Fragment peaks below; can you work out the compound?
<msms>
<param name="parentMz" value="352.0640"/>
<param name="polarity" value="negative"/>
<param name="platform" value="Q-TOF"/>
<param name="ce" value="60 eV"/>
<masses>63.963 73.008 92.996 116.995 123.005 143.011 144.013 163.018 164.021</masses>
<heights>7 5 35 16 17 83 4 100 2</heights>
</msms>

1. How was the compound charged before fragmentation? [M-H]-
2. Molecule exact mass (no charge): 353.0709
3. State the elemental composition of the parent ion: C14H14F4NO3S-
4. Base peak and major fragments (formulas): 163.018 C7H3F4-, 143.011 C7H2F3-, 123.005 C7HF2-, 73.008 C6H-, 63.963 O2S-
5. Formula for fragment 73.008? C6H-
6. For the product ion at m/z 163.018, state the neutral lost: C7H11NO3S
7. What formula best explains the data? C14H15F4NO3S
8. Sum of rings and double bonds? 6
9. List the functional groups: amide; benzene ring; trifluoromethyl; aryl fluoride
10. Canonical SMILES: O=C(NCC1CCS(=O)(=O)CC1)c1ccc(F)c(C(F)(F)F)c1
